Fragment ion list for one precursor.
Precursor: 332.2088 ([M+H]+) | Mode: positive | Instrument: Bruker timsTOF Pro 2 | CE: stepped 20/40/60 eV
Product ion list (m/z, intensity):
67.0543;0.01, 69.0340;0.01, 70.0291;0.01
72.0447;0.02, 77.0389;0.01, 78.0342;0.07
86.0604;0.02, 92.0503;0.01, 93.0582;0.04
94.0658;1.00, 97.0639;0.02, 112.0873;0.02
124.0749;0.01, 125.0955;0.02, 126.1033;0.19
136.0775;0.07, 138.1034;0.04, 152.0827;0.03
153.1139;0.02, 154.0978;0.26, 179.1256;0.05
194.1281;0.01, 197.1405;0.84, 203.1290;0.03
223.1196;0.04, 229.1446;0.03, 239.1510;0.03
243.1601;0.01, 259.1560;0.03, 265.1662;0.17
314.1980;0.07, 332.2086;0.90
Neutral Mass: 331.2008
Fragments: 265.1662 C13H21N4O2+, 197.1405 C9H17N4O+, 154.0978 C7H12N3O+, 126.1033 C6H12N3+, 94.0658 C6H8N+
Formula: C17H25N5O2
Groups: amide, morpholine
Smiles: CCCc1n[nH]c(C2CN(C(=O)CC(C)n3cccc3)CCO2)n1
Name: 1-[2-(3-propyl-1H-1,2,4-triazol-5-yl)morpholin-4-yl]-3-(1H-pyrrol-1-yl)butan-1-one
